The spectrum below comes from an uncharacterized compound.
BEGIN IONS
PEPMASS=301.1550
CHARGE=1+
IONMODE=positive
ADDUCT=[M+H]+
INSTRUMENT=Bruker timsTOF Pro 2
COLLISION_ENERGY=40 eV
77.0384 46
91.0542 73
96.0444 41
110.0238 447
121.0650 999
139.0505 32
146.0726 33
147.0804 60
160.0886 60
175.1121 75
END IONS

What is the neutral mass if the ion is [M+H]+? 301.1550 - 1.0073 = 300.1477 Da.
Of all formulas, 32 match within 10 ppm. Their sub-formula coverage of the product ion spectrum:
C17H20N2O3 +1.1 ppm, 100%
C14H21FN2O4 -2.7 ppm, 100%
C12H21ClN6O +4.0 ppm, 76%
C11H21N6O2P +4.5 ppm, 100%
C10H17FN8O2 +6.2 ppm, 100%
Equal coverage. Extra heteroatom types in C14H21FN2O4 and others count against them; C17H20N2O3 stands (+1.1 ppm, RDBE 9).
Given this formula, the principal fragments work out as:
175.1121 C12H15O+, loss of C5H6N2O2
160.0886 C11H12O+, loss of C6H9N2O2
147.0804 C10H11O+, loss of C7H10N2O2
121.0650 C8H9O+, loss of C9H12N2O2; methoxybenzyl
110.0238 C5H4NO2+, loss of C12H17NO
91.0542 C7H7+, loss of C10H14N2O3; benzyl/tropylium
77.0384 C6H5+, loss of C11H16N2O3; phenyl
Rough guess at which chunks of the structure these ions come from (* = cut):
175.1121 *CCCC(*)Cc1ccc(OC)cc1
160.0886 *CCC(*)Cc1ccc(OC)cc1
147.0804 *CC(*)Cc1ccc(OC)cc1
121.0650 *Cc1ccc(OC)cc1
The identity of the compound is COc1ccc(CC2CCCN2C(=O)c2cc(C)on2)cc1, formula C17H20N2O3.
